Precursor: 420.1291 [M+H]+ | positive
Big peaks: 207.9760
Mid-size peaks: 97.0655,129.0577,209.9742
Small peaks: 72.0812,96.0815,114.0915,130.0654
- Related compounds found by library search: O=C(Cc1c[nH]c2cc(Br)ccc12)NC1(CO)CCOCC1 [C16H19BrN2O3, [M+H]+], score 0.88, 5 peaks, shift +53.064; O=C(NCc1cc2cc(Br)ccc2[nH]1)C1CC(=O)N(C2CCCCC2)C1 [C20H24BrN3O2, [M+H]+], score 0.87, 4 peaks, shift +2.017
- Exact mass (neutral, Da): 419.1208
- Top-ranked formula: C20H26BrN3O2
- What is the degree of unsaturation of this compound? 9
- SMILES: c12c(Br)cccc1[nH]cc2CC(=O)NCC1(N2CCCC2)CCOCC1
- What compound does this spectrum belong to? 2-(4-bromo-1H-indol-3-yl)-N-{[4-(pyrrolidin-1-yl)oxan-4-yl]methyl}acetamide
- Instrument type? Bruker timsTOF Pro 2
- Energy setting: 60 eV
- CCS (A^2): 183.4
